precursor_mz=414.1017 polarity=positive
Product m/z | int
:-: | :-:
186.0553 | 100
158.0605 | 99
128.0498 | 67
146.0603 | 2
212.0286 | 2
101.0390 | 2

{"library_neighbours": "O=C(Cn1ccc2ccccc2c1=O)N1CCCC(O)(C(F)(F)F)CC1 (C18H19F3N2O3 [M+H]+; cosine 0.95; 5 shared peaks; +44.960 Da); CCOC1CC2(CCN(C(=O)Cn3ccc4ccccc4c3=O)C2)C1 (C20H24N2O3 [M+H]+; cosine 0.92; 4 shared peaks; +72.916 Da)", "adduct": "[M+H]+", "formula": "C21H17ClFN3O3", "groups": "amide; lactam; benzene ring; pyridine; aryl fluoride; aryl chloride", "smiles": "O=C(Cn1ccc2ccccc2c1=O)NC1CC(=O)N(c2ccc(Cl)c(F)c2)C1", "instrument": "Bruker timsTOF Pro 2", "collision_energy": "stepped 20/40/60 eV", "ccs": "189.2"}
